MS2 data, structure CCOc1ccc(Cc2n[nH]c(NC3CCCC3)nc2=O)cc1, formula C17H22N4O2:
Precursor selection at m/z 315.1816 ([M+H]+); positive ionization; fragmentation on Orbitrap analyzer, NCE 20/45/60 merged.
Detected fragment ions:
43.0289:4 55.0176:5 69.0696:6[C5H9+] 97.0394:4 97.0506:2[C3H5N4+] 107.0488:49[C7H7O+] 115.0611:7 125.0456:10[C4H5N4O+] 134.0597:3 135.0802:25[C9H11O+] 193.1081:6[C9H13N4O+] 219.0878:6[C10H11N4O2+] 247.1190:28[C12H15N4O2+] 315.1814:100[C17H23N4O2+]
